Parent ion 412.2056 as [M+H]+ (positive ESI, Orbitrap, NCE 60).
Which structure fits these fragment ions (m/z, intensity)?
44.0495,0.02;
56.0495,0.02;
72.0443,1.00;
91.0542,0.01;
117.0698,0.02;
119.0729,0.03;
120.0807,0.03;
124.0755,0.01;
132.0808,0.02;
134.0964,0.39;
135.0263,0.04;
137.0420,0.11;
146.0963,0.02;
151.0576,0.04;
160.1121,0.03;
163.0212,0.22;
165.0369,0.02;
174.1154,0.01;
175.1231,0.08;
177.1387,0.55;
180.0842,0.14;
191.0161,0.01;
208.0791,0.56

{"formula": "C23H29N3O2S", "groups": "amide, aniline nitrogen, benzene ring, piperazine, thiophene", "name": "N,N-DIMETHYL-5-[4-(3-METHYLPHENYL)PIPERAZINE-1-CARBONYL]-4,5,6,7-TETRAHYDRO-1-BENZOTHIOPHENE-2-CARBOXAMIDE", "smiles": "Cc1cccc(N2CCN(C(=O)C3CCc4sc(C(=O)N(C)C)cc4C3)CC2)c1"}
